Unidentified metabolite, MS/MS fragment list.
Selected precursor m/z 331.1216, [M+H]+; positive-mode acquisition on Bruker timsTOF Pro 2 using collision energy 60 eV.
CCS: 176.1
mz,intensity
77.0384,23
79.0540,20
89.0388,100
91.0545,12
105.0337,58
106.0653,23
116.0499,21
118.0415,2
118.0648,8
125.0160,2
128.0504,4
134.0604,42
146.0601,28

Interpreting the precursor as [M+H]+ gives M = 331.1216 - 1.0073, i.e. 330.1143 Da.
69 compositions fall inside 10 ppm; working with C18H19ClN2O2 (+2.5 ppm; RDBE 10).
Assigned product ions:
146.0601 C9H8NO+, loss of C9H12ClNO
134.0604 C8H8NO+, loss of C10H12ClNO
116.0499 C8H6N+, loss of C10H14ClNO2
106.0653 C7H8N+, loss of C11H12ClNO2
105.0337 C7H5O+, loss of C11H15ClN2O; benzoyl
89.0388 C7H5+, loss of C11H15ClN2O2
77.0384 C6H5+, loss of C12H15ClN2O2; phenyl
Substructures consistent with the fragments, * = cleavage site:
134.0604 *C(=O)c1ccc(CN)cc1
106.0653 *c1ccc(CN)cc1
105.0337 *C(=O)c1ccc(*)cc1
89.0388 *Cc1ccc(*)cc1
Structure: NCc1ccc(C(=O)N2CCC(Oc3ccccc3Cl)C2)cc1 (C18H19ClN2O2).
